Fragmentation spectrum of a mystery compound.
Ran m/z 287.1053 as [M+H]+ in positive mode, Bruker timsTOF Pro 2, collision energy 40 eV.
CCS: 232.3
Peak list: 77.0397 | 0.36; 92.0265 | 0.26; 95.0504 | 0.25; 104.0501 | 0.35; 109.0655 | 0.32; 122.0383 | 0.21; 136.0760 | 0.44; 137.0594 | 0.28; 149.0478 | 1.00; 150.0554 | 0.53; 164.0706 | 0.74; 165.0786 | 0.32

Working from [M+H]+: M = 287.1053 - 1.0073 = 286.0980 Da.
Accurate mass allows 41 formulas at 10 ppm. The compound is C12H18N2O4S (-2.5 ppm, 5 rings plus double bonds).
Main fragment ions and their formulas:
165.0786 C9H11NO2+, loss of C3H8NO2S
164.0706 C9H10NO2+, loss of C3H9NO2S
150.0554 C8H8NO2+, loss of C4H11NO2S
149.0478 C8H7NO2+, loss of C4H12NO2S
136.0760 C8H10NO+, loss of C4H9NO3S
104.0501 C7H6N+, loss of C5H13NO4S
77.0397 C6H5+, loss of C6H14N2O4S; phenyl
Name: N-ethyl-6-methoxy-N-methyl-3,4-dihydro-2H-1,4-benzoxazine-4-sulfonamide; Formula: C12H18N2O4S; SMILES: CCN(C)S(=O)(=O)N1CCOc2ccc(OC)cc21
